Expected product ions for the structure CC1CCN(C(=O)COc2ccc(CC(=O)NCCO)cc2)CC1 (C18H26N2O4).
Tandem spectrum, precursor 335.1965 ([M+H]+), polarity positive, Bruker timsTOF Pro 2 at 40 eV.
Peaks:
# intense, over 30%
84.0806 [C5H10N+],98.0965 [C6H12N+],112.1123 [C7H14N+],126.0915 [C7H12NO+],140.1073 [C8H14NO+]
# moderate, 5 to 30%
100.1122 [C6H14N+],113.0838 [C6H11NO+],119.0495 [C8H7O+],147.0444 [C9H7O2+],274.1441 [C16H20NO3+]
# faint, up to 5%
70.0647 [C4H8N+],71.0729 [C4H9N+],85.0523 [C4H7NO+],91.0547 [C7H7+],112.0760 [C6H10NO+],134.0366 [C8H6O2+]
CCS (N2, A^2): 180.2
